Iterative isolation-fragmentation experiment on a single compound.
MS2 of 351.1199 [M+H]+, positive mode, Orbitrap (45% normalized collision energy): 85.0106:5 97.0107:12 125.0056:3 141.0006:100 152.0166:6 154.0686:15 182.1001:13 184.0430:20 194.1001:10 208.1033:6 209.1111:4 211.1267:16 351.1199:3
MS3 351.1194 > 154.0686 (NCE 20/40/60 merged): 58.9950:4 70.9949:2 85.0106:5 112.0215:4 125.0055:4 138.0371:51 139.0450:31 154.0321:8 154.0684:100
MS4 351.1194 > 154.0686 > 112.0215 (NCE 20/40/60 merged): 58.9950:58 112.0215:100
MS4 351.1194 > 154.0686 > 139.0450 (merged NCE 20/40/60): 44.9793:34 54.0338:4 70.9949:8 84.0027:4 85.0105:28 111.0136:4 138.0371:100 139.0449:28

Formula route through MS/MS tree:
C17H23N2O2S2+ -(C9H11NO2S)-> C8H12NS+ -(C3H6)-> C5H6NS+
C17H23N2O2S2+ -(C9H11NO2S)-> C8H12NS+ -(CH3)-> C7H9NS+
Question: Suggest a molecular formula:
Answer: C17H22N2O2S2
Question: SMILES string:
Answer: C1(c2nc(C(C)C)cs2)CCCN(Cc2ccsc2C(=O)O)C1
